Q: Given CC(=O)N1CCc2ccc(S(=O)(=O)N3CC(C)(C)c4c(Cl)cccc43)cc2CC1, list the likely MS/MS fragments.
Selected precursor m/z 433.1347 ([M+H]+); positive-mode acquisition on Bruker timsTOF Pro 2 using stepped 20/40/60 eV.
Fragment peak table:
433.135,33%[C22H26ClN2O3S+]  369.173,2%
327.163,2%  189.115,4%
181.066,80%  180.058,13%[C10H11ClN+]
166.042,100%[C9H9ClN+]  145.089,5%[C10H11N+]
131.073,16%[C9H9N+]  130.066,4%[C9H8N+]
CCS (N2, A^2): 189.2
